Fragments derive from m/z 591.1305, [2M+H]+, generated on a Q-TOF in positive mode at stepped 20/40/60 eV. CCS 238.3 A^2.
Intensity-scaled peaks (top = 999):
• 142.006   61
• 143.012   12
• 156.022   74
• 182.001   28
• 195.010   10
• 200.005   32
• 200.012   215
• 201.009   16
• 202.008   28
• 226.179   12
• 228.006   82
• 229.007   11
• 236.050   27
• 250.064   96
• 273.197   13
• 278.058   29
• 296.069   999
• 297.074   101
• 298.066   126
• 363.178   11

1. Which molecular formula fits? C14H14ClNO4
2. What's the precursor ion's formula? C28H29Cl2N2O8+
3. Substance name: 2-[2-chloro-4-(cyclopent-3-ene-1-amido)phenoxy]acetic acid
4. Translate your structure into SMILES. c1cc(NC(=O)C2CC=CC2)cc(Cl)c1OCC(=O)O
